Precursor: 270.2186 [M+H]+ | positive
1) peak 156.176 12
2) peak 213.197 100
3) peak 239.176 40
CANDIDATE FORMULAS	C14H27N3O2 (+3.7 ppm), C7H24FN9O (+9.4 ppm), C9H25F2N7 (-9.8 ppm)
FORMULA	C14H27N3O2
FRAGMENTS	239.176 C13H23N2O2+, 213.197 C12H25N2O+, 156.176 C10H22N+
RDBE	3
GROUPS	amide, urea
SMILES	CCC1(CC)CCCN(C(=O)CNC(=O)NC)CC1
NAME	1-[2-(4,4-diethylazepan-1-yl)-2-oxoethyl]-3-methylurea
INSTRUMENT	Bruker timsTOF Pro 2
COLLISION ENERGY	20 eV
